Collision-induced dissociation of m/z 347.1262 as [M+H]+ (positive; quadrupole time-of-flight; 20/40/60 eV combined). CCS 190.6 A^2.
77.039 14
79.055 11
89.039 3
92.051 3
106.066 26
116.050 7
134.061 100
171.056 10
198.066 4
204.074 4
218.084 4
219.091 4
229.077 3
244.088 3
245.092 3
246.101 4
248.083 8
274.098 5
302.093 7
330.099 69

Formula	C18H14N6O2
Fragments	330.099 C18H12N5O2+, 134.061 C8H8NO+, 116.050 C8H6N+, 106.066 C7H8N+, 89.039 C7H5+, 79.055 C6H7+, 77.039 C6H5+
Diagnostic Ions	77.039 = phenyl
Smiles	NC(=O)c1cccc(Cn2nnc3c(cnn3-c3ccccc3)c2=O)c1
Name	3-({4-oxo-7-phenyl-3H,4H,7H-pyrazolo[3,4-d][1,2,3]triazin-3-yl}methyl)benzamide
